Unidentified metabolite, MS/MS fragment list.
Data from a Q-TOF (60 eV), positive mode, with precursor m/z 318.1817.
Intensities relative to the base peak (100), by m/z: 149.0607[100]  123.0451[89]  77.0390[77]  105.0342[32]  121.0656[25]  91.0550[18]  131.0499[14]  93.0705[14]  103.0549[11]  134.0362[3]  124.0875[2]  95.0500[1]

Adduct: [M+H]+
Precursor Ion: C17H24N3O3+
Formula: C17H23N3O3
Rdbe: 8
Smiles: COCCn1nc(C)c(NCc2ccc3c(c2)OCCO3)c1C
